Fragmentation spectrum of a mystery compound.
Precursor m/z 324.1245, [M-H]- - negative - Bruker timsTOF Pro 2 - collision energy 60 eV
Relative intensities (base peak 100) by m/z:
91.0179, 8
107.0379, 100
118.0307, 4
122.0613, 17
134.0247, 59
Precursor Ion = C19H18NO4-
Formula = C19H19NO4
Smiles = COc1cc(NC(=O)C2CCCc3ccccc32)ccc1C(=O)O
Name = 2-methoxy-4-(1,2,3,4-tetrahydronaphthalene-1-amido)benzoic acid
